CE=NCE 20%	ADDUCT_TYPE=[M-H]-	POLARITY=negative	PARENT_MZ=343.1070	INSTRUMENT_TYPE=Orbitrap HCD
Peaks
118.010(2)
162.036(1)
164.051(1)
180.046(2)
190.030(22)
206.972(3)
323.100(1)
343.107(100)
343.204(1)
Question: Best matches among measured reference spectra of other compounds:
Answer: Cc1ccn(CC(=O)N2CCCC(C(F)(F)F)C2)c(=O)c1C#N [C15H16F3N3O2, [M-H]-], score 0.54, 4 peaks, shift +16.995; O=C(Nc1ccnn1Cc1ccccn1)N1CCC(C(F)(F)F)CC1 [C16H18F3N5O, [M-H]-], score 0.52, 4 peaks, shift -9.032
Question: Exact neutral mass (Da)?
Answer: 344.1148
Question: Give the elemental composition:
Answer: C16H16F4N2O2
Question: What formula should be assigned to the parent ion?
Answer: C16H15F4N2O2-
Question: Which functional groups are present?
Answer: amide, lactam, benzene ring, piperidine, trifluoromethyl, aryl fluoride
Question: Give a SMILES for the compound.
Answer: O=C1Nc2ccc(F)cc2C1CC(=O)N1CCCC(C(F)(F)F)C1
